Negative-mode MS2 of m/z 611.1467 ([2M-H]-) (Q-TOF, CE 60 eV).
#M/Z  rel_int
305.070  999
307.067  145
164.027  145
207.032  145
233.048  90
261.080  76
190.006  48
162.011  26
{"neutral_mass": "306.0771", "formula": "C15H15ClN2O3", "fragments": "305.070 C15H14ClN2O3-, 261.080 C14H14ClN2O-, 233.048 C12H10ClN2O-, 207.032 C10H8ClN2O-, 190.006 C10H5ClNO-, 164.027 C9H7ClN-", "smiles": "O=C(Cc1c[nH]c2ccc(Cl)cc12)NC1CC(C(=O)O)C1"}
